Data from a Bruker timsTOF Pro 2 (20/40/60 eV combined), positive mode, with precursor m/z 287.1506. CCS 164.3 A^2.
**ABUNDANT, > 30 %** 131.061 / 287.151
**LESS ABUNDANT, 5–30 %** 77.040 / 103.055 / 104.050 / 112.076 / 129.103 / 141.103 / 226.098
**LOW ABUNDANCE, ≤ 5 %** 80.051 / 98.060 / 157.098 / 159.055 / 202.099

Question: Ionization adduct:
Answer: [M+H]+
Question: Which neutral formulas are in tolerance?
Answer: C15H18N4O2 (+1.2 ppm), C12H22ClF3N2 (+3.4 ppm), C14H22O6 (+5.9 ppm), C8H15FN10O (+6.6 ppm); 24 CHNOPSFCl formulas within 10 ppm
Question: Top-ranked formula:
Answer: C15H18N4O2
Question: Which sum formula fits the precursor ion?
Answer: C15H19N4O2+
Question: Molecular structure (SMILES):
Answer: O=C(Cn1ncc2ccccc21)N1CCOC2CNCC21
Question: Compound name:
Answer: 1-[(4aR,7aS)-octahydropyrrolo[3,4-b][1,4]oxazin-4-yl]-2-(1H-indazol-1-yl)ethan-1-one
